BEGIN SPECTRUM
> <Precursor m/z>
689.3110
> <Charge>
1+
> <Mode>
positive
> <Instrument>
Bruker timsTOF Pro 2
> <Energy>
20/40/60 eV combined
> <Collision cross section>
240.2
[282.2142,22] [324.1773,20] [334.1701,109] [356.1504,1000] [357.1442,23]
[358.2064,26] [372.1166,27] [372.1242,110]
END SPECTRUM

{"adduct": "[2M+Na]+", "formula": "C16H20FN5O2"}
